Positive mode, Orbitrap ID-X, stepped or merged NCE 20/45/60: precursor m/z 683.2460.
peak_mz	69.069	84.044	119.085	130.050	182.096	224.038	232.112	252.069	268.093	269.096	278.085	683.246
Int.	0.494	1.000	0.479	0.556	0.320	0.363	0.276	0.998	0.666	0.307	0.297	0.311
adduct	[M+H]+
formula	C35H42N2O8S2
smiles	CCN1C(=CC=CC=CC=CC2=[N+](CCCCCC(=O)O)c3ccc(S(=O)(=O)O)cc3C2(C)C)C(C)(C)c2cc(S(=O)(=O)[O-])ccc21
